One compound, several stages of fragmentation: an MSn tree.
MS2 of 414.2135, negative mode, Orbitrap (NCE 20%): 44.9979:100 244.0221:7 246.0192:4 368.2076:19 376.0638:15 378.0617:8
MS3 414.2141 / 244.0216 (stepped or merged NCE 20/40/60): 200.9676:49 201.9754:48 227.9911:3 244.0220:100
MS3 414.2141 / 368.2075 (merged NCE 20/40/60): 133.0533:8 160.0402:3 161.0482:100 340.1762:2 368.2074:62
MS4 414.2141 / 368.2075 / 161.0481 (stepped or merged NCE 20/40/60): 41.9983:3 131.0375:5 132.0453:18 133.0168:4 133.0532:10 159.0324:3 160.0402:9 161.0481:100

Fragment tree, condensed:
C21H28N5O4-, minus CH2O2 gives C20H26N5O2-, minus C11H19N4 gives C9H7NO2-
adduct: [M+HCOO]-
formula: C20H27N5O2
name: cilostazol
smiles: O=C1CCc2cc(OCCCCc3nnnn3C3CCCCC3)ccc2N1
